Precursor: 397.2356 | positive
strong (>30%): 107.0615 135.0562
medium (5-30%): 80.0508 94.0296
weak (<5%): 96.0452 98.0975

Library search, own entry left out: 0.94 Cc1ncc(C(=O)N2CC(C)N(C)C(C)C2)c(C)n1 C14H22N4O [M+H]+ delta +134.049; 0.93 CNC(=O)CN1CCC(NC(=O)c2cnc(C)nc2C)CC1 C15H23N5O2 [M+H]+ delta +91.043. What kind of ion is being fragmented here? [M+H]+. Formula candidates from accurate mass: C19H33N4O3P (-1.8 ppm), C21H28N6O2 (+2.4 ppm), C23H37ClOS (+7.5 ppm); 56 CHNOPSFCl formulas within 10 ppm. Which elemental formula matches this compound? C21H28N6O2. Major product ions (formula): 135.0562 C7H7N2O+; 107.0615 C6H7N2+; 80.0508 C5H6N+. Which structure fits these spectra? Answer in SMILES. Cc1ncc(C(=O)N2CCCC(N(C)C(=O)c3cnc(C)nc3C)CC2)c(C)n1. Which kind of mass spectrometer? Bruker timsTOF Pro 2. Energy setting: 60 eV. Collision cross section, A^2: 191.4.
